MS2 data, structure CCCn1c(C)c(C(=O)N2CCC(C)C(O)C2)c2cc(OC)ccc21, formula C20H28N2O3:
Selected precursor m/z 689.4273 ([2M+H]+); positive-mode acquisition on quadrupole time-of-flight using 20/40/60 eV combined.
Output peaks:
strong (above 30% of base peak): 230.118 [C14H16NO2+] 345.218 [C20H29N2O3+] | medium (5-30%): 142.087 [C7H12NO2+] | weak (below 5%): 98.097 [C6H12N+] 204.138 [C13H18NO+]
